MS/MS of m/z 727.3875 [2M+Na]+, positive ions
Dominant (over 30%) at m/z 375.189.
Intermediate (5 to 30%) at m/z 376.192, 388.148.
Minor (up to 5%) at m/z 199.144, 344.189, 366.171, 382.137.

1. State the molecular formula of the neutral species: C18H28N2O5
2. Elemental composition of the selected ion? C36H56N4NaO10+
3. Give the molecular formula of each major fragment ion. 375.189 C18H28N2NaO5+
4. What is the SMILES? COC(=O)C1CC2C(CCC(C)N2C(=O)C2CCCN(C(C)=O)C2)O1
5. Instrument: Bruker timsTOF Pro 2
6. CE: 40 eV
7. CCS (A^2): 260.1
